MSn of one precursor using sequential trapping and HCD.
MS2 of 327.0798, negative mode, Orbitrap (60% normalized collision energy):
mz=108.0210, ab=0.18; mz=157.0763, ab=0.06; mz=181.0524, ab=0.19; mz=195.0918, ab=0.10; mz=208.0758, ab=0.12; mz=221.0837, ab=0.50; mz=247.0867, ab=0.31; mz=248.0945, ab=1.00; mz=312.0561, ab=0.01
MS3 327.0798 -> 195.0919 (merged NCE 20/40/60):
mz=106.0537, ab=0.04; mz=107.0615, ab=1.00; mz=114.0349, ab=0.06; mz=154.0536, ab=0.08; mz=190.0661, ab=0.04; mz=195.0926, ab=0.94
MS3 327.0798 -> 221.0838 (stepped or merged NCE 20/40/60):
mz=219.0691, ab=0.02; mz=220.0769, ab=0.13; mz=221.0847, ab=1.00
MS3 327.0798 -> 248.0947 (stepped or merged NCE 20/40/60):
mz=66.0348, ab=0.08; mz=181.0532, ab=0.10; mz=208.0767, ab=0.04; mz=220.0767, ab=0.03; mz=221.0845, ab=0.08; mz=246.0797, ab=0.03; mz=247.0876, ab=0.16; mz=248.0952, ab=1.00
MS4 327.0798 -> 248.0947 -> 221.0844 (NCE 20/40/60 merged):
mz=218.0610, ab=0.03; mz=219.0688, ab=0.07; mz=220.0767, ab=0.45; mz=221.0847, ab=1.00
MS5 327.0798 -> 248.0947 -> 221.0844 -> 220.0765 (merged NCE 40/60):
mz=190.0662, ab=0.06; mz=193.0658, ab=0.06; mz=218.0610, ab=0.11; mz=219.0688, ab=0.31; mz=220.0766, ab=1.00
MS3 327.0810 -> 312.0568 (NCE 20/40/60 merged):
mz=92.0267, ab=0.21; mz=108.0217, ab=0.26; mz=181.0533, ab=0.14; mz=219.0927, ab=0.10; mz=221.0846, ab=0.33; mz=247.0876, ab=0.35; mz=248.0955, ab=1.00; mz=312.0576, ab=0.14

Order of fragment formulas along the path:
C17H15N2O3S- -(CH3)-> C16H12N2O3S-
Adduct: [M-H]-
Formula: C17H16N2O3S
Smiles: COc1ccc(S(=O)(=O)Nc2ccc(-n3cccc3)cc2)cc1
